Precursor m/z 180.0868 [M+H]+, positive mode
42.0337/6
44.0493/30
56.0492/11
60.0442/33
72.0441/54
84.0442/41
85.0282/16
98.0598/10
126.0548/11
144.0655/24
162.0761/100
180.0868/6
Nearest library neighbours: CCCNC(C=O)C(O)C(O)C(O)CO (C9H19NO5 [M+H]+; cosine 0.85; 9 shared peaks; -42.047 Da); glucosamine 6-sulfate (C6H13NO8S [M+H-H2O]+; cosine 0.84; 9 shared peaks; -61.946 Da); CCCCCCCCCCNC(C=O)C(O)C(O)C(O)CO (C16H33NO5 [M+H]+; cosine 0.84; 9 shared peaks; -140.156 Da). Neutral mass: 179.0794. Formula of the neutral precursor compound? C6H13NO5. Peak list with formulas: 162.0761 C6H12NO4+, 84.0442 C4H6NO+, 72.0441 C3H6NO+. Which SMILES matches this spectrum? NC(C=O)C(O)C(O)C(O)CO. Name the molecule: (2R,3R,4S,5R)-2-amino-3,4,5,6-tetrahydroxyhexanal. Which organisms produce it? Escherichia coli. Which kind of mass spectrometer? Orbitrap ID-X. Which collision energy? NCE 15/20/60 merged.
